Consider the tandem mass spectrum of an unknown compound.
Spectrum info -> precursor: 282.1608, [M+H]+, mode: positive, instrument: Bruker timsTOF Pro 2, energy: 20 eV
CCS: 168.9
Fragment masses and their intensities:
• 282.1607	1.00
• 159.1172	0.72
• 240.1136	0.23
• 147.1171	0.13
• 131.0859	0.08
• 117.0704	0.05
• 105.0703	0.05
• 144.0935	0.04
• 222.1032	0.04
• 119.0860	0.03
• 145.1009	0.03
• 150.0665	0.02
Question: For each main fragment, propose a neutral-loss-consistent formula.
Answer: 240.1136 C14H14N3O+; 159.1172 C12H15+; 147.1171 C11H15+; 131.0859 C10H11+; 117.0704 C9H9+
Question: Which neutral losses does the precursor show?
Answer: C3H6 (propene) to 240.1136
Question: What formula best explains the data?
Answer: C17H19N3O
Question: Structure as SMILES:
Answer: CC(C)c1cccc2c1CCN(C(=O)c1cnccn1)C2
